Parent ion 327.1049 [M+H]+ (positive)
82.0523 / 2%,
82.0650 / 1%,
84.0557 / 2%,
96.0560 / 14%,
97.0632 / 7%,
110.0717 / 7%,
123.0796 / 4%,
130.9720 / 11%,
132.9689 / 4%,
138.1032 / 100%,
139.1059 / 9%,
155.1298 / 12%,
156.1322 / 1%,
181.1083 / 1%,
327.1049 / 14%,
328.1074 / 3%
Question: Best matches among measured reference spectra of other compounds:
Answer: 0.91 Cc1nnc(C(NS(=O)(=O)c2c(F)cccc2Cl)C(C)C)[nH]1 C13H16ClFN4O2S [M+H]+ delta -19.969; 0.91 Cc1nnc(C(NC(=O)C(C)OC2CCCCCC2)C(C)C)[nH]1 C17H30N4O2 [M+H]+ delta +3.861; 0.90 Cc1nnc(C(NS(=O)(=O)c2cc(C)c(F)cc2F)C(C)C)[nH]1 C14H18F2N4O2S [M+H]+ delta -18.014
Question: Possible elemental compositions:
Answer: C14H19ClN4OS (+2.5 ppm), C9H13F3N6O4 (+7.9 ppm), C11H19FN2O6S (+8.7 ppm), C11H15ClN8O2 (-9.3 ppm); 70 CHNOPSFCl formulas within 10 ppm
Question: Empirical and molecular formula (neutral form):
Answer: C14H19ClN4OS
Question: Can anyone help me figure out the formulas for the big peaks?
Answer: 155.1298 C7H15N4+, 138.1032 C7H12N3+, 130.9720 C5H4ClS+, 96.0560 C4H6N3+
Question: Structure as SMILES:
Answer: Clc1ccc(CCC(=O)NC(c2nnc(C)[nH]2)C(C)C)s1
Question: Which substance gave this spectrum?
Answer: 3-(5-chlorothiophen-2-yl)-N-[2-methyl-1-(5-methyl-4H-1,2,4-triazol-3-yl)propyl]propanamide
Question: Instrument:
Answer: Bruker timsTOF Pro 2
Question: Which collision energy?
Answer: stepped 20/40/60 eV
Question: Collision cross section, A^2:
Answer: 169.8
